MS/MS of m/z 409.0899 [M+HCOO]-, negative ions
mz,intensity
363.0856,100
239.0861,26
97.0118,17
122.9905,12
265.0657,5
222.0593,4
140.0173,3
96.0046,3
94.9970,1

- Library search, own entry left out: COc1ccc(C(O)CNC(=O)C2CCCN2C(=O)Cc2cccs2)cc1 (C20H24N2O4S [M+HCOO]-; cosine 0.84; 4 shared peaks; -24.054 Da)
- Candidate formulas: C17H20N2O3S2 (+0.4 ppm), C15H21ClO8 (-2.2 ppm), C13H21Cl2F3N2O2 (-4.2 ppm), C12H20F3O7P (+5.0 ppm), C11H16F4N2O7 (+6.4 ppm); 133 CHNOPSFCl formulas within 10 ppm
- Give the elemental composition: C17H20N2O3S2
- Proposed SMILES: O=C(Cc1cccs1)NCC1CN(C(=O)Cc2cccs2)CCO1
- Instrument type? Bruker timsTOF Pro 2
- Energy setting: stepped 20/40/60 eV
- CCS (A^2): 191.5
